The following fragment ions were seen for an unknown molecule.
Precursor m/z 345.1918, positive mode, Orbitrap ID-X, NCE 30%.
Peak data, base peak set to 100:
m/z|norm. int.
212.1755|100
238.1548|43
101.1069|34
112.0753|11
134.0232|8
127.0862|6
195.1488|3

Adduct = [M+H]+
Formula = C18H24N4O3
Smiles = CN1CCN(C(=O)C2CCN(C(=O)c3cc4occc4[nH]3)CC2)CC1
